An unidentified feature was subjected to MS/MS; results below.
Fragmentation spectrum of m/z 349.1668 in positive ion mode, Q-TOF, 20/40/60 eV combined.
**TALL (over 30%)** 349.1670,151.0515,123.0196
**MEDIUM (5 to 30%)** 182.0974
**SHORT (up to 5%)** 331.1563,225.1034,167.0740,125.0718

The [M+H]+ assignment implies a neutral mass of 349.1668 - 1.0073 = 348.1595 Da.
Mass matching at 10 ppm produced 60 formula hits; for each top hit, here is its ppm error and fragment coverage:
C12H22ClFN8O +1.8 ppm, 100%
C11H22FN8O2P +2.3 ppm, 100%
C20H20N4O2 +2.6 ppm, 100%
C10H18F2N10O2 +3.7 ppm, 100%
C12H24N6O4S +4.4 ppm, 100%
Rather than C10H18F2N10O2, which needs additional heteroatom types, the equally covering C20H20N4O2 is selected (+2.6 ppm, RDBE 13).
Proposed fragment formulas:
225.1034 C14H13N2O+, loss of C6H8N2O
182.0974 C13H12N+, loss of C7H9N3O2
151.0515 C7H7N2O2+, loss of C13H14N2
123.0196 C5H3N2O2+, loss of C15H18N2
Annotated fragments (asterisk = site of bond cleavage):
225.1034 *C(=O)NC(Cc1ccccc1)c1ccccn1
182.0974 *C(Cc1ccccc1)c1ccccn1
151.0515 *C(=O)c1cnn2c1OCCC2
Spectrum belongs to N-[2-phenyl-1-(pyridin-2-yl)ethyl]-5H,6H,7H-pyrazolo[3,2-b][1,3]oxazine-3-carboxamide (C20H20N4O2); structure given as O=C(NC(Cc1ccccc1)c1ccccn1)c1cnn2c1OCCC2.
